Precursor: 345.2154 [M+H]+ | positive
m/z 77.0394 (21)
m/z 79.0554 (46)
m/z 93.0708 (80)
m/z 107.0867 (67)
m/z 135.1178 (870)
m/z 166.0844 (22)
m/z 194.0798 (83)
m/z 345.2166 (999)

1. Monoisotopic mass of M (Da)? 344.2075
2. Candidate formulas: C13H25FN8O2 (-0.9 ppm), C18H27F3N2O (+1.7 ppm), C12H29FN4O6 (+2.9 ppm), C21H26F2N2 (+5.0 ppm), C15H31F3N2OS (-8.1 ppm); 25 CHNOPSFCl formulas within 10 ppm
3. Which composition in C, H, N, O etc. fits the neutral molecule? C18H27F3N2O
4. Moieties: amide; tertiary amine; piperidine; trifluoromethyl
5. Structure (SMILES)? O=C(NC12CC3CC(CC(C3)C1)C2)C1CCN(CC(F)(F)F)CC1
6. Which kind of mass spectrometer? Bruker timsTOF Pro 2
7. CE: 20/40/60 eV combined
8. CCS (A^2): 182.0
